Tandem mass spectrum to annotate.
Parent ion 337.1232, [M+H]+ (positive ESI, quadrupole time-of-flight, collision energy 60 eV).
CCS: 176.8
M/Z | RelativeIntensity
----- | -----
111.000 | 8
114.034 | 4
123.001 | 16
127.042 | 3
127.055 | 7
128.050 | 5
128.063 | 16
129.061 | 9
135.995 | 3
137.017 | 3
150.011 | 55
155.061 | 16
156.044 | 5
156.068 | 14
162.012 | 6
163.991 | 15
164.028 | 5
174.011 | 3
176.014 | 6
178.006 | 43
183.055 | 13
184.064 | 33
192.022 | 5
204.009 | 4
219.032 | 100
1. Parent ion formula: C16H19ClFN4O+
2. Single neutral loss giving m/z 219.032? C5H11FN2
3. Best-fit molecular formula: C16H18ClFN4O
4. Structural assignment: C(NC(=O)c1cn(C)nc1-c1ccccc1Cl)C1CC(F)CN1
